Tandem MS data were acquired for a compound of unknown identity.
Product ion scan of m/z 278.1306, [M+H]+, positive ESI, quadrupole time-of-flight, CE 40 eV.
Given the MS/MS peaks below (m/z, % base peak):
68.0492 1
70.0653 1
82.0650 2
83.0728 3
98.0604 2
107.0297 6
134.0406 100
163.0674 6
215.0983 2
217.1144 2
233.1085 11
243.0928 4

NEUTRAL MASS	277.1227
PRECURSOR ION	C14H17FN3O2+
FORMULA	C14H16FN3O2
GROUPS	amide, alcohol, tertiary amine, nitrile, benzene ring, piperidine, aryl fluoride
SMILES	N#Cc1ccc(F)c(CN2CCCC(O)(C(N)=O)C2)c1
NAME	1-[(5-cyano-2-fluorophenyl)methyl]-3-hydroxypiperidine-3-carboxamide
